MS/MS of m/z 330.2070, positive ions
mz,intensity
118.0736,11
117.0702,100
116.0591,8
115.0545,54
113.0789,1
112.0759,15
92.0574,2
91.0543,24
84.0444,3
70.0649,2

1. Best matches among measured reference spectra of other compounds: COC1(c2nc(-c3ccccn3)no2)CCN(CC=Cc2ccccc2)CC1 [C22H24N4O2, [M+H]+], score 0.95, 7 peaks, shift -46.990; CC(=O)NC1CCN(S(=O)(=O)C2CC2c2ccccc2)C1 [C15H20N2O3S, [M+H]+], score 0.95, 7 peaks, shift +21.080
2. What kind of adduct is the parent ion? [M+H]+
3. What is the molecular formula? C20H27NO3
4. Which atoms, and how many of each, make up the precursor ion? C20H28NO3+
5. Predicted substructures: amide, benzene ring
6. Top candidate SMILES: O=C(CCOC1CCOCC1)N(C1CC1)C1CCc2ccccc21
7. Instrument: Bruker timsTOF Pro 2
8. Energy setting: 60 eV
9. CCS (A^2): 182.7
